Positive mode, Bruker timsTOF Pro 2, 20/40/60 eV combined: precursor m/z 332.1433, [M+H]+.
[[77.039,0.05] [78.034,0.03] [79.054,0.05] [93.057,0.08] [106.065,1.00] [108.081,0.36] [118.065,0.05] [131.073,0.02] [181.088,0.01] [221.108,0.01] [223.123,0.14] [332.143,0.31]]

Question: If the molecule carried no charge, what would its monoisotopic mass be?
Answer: 331.1354
Question: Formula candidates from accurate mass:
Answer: C10H21N9S2 (-0.3 ppm), C17H21N3O2S (+1.7 ppm), C14H20ClF2N5 (-4.5 ppm), C14H25N3O2S2 (-8.4 ppm), C10H26N3O5PS (+8.9 ppm); 53 CHNOPSFCl formulas within 10 ppm
Question: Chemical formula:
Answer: C17H21N3O2S
Question: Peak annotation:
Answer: 223.123 C15H15N2+, 118.065 C8H8N+, 108.081 C7H10N+, 106.065 C7H8N+, 93.057 C6H7N+
Question: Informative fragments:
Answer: 77.039 = phenyl
Question: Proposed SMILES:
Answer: c12ccc(S(=O)(=O)NCC)cc1N(Cc1cccnc1C)CC2
